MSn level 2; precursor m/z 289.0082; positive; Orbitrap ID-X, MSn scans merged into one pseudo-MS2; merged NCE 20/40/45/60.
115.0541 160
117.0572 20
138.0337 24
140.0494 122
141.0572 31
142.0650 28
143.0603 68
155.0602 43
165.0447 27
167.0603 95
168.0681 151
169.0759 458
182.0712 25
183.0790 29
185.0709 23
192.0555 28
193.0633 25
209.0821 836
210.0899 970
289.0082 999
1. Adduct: [M+H]+
2. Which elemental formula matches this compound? C12H9BrN4
3. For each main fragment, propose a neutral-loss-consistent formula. 210.0899 C12H10N4+, 209.0821 C12H9N4+
4. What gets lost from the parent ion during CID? Br (a bromine radical) to 210.0899, BrH (hydrogen bromide) to 209.0821
5. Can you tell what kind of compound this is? Indoles and derivatives
6. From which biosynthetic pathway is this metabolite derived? Alkaloids / Histidine alkaloids
7. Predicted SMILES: Nc1nccc(-c2c[nH]c3ccc(Br)cc23)n1
8. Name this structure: 4-(5-bromo-1H-indol-3-yl)pyrimidin-2-amine
